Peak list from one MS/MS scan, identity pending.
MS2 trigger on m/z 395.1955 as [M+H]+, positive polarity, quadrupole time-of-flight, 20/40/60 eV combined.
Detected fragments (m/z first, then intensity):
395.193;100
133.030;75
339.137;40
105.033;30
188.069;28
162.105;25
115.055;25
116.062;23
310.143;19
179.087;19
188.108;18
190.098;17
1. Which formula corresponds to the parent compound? C23H26N2O4
2. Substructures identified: amide; methoxy; benzene ring
3. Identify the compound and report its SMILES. COc1cc2c(cc1OC)CCN(C(=O)c1cccc(C(=O)NC3CC3)c1)CC2
